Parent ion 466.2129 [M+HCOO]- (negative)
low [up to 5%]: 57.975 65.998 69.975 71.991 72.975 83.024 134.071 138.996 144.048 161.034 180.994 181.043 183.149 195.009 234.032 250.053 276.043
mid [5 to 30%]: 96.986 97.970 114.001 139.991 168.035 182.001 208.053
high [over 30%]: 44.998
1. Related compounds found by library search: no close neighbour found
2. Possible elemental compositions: C20H31N5O3S (-0.2 ppm), C15H34F3N5OS2 (-2.4 ppm), C18H36N3O4PS (-4.1 ppm); 43 CHNOPSFCl formulas within 5 ppm
3. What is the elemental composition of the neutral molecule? C20H31N5O3S
4. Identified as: N-BUTYL-1-[4-ACETAMIDO-5-(PYRROLIDINE-1-CARBONYL)-1,3-THIAZOL-2-YL]PIPERIDINE-4-CARBOXAMIDE
5. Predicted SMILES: C1CC(C(=O)NCCCC)CCN1c1nc(NC(C)=O)c(C(=O)N2CCCC2)s1
6. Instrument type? Orbitrap ID-X
7. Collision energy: NCE 60%
